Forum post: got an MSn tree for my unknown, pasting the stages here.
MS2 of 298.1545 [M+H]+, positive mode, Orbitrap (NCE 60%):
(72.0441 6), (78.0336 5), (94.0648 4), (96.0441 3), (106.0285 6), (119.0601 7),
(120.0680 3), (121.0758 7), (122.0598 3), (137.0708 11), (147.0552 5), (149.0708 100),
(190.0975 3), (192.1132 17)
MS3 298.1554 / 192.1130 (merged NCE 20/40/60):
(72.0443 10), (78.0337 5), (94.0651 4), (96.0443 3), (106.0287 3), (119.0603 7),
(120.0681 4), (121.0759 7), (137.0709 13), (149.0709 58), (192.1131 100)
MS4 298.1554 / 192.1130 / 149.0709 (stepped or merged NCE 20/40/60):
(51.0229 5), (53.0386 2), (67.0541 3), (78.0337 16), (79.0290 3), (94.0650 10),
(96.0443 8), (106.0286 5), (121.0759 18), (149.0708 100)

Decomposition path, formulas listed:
C17H20N3O2+, minus C7H6O gives C10H14N3O+, minus C2H5N gives C8H9N2O+
State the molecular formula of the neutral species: C17H19N3O2
Give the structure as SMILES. CN(C)C(=O)c1ccc(N2CCOc3ccccc3C2)nc1
